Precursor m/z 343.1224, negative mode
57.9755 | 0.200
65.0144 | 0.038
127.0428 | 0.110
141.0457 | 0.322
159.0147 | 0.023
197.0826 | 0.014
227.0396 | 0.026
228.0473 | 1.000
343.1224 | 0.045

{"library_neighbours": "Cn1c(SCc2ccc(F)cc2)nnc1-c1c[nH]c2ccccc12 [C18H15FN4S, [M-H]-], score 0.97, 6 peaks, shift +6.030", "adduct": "[M-H]-", "formula": "C17H20N4O2S", "fragments": "65.0144 C3HN2-", "smiles": "C(=O)(OCC)C(CC)Sc1nnc(-c2c[nH]c3ccccc23)n1C", "instrument": "Orbitrap ID-X, MSn scans merged into one pseudo-MS2", "collision_energy": "stepped or merged NCE 15/20/30/40/60"}
